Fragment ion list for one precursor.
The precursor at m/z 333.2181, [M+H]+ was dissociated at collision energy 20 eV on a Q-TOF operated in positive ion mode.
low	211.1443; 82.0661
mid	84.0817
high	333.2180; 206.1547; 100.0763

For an [M+H]+ ion, the uncharged species has mass 333.2181 - 1.0073 = 332.2108 Da.
19 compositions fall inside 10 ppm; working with C19H28N2O3 (+2.5 ppm; RDBE 7).
Taking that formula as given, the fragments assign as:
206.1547 C13H20NO+, loss of C6H9NO2
100.0763 C5H10NO+, loss of C14H19NO2
84.0817 C5H10N+, loss of C14H19NO3; tetrahydropyridinium (piperidine type)
What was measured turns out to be Cc1ccc(C)c(OC2CCN(C(=O)C3NCCOC3C)CC2)c1, i.e. C19H28N2O3.
